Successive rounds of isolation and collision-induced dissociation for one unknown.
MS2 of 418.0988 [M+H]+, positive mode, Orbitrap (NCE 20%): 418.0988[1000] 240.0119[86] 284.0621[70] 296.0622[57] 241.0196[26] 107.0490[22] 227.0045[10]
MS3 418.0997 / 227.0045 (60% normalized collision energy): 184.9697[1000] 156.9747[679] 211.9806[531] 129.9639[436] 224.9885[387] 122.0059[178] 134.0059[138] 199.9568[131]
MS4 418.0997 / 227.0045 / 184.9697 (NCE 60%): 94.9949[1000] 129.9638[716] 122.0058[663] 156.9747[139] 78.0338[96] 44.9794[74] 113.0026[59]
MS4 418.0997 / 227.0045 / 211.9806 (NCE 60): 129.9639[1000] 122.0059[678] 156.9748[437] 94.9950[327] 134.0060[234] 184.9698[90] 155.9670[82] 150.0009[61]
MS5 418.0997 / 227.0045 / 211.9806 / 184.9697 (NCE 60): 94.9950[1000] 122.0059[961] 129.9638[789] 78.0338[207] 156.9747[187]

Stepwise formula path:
C20H21ClN3O3S+, minus C11H13NO2 gives C9H8ClN2OS+, minus C2H4N gives C7H4ClNOS+
C20H21ClN3O3S+, minus C11H13NO2 gives C9H8ClN2OS+, minus CH3 gives C8H5ClN2OS+, minus CHN gives C7H4ClNOS+
What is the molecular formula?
C20H20ClN3O3S
Report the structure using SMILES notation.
COc1ccc(Cl)c2sc(N3CCN(C(=O)COc4ccccc4)CC3)nc12
